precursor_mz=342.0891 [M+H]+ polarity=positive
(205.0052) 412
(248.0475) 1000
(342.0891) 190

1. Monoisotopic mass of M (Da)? 341.0819
2. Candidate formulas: C10H12FN9O2S (-0.1 ppm), C19H16ClNO3 (-0.1 ppm), C10H9F6N7 (-1.6 ppm), C15H17FNO5P (-3.0 ppm), C17H15N3O3S (-4.7 ppm); 45 CHNOPSFCl formulas within 5 ppm
3. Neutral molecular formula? C19H16ClNO3
4. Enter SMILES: c1(OCCNC(=O)c2ccc(-c3ccc(Cl)cc3)o2)ccccc1
5. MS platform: Orbitrap ID-X
6. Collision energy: 20% (normalized)
